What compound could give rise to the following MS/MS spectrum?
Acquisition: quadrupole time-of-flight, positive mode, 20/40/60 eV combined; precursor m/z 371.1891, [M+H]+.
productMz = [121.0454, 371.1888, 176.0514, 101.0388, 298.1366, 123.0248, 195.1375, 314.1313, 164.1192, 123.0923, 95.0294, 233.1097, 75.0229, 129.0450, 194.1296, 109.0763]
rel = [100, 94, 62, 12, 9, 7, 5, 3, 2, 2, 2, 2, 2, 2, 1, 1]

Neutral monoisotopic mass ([M+H]+): 371.1891 - 1.0073 = 370.1818 Da
Mass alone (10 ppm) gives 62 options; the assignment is C20H23FN4O2, error +3.6 ppm, RDBE 11.
Diagnostic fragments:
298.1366 C17H17FN3O+, loss of C3H7NO
176.0514 C10H7FNO+, loss of C10H17N3O
Structural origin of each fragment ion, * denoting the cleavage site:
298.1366 *CC(*)c1c(C)nn(Cc2ncc(-c3ccc(F)cc3)o2)c1C
176.0514 *Cc1ncc(-c2ccc(F)cc2)o1
On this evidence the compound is 3-(1-{[5-(4-fluorophenyl)-1,3-oxazol-2-yl]methyl}-3,5-dimethyl-1H-pyrazol-4-yl)-4-methylmorpholine (C20H23FN4O2), SMILES Cc1nn(Cc2ncc(-c3ccc(F)cc3)o2)c(C)c1C1COCCN1C.
